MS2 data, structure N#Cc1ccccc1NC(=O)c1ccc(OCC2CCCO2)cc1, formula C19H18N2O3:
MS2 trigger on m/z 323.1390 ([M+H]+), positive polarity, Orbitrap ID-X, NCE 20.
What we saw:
[323.139:100] "C19H19N2O3+", [239.082:40] "C14H11N2O2+", [85.064:38] "C5H9O+", [205.086:13] "C12H13O3+", [67.054:11] "C5H7+", [121.028:9] "C7H5O2+", [57.070:5] "C4H9+", [43.018:5] "C2H3O+", [145.039:2] "C8H5N2O+", [161.096:2] "C11H13O+"
